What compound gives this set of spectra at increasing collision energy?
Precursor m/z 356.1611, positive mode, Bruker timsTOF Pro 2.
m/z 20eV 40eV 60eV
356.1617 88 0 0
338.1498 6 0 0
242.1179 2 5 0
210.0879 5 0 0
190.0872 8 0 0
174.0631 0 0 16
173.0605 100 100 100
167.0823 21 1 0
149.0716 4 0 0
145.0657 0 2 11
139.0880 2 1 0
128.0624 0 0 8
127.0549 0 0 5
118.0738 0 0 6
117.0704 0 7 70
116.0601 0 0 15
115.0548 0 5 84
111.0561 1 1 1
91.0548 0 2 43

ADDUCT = [M+H]+
FORMULA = C19H21N3O4
SMILES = c1(C)c(C(=O)NC2COCC2Oc2cnn(C)c2)oc2c(C)cccc12
NAME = 3,7-dimethyl-N-[(3S,4S)-4-[(1-methyl-1H-pyrazol-4-yl)oxy]oxolan-3-yl]-1-benzofuran-2-carboxamide
